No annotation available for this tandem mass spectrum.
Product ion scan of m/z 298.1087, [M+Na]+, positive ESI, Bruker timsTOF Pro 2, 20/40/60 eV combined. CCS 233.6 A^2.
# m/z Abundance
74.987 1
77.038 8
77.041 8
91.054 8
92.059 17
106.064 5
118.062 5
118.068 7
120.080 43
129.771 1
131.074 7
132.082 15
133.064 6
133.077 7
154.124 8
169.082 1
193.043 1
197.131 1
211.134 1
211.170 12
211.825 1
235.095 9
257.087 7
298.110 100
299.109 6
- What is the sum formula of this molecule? C12H21NO4S
- Write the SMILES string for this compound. N(C)(C1CC(OC)C12CCC2)S(=O)(=O)C1COC1
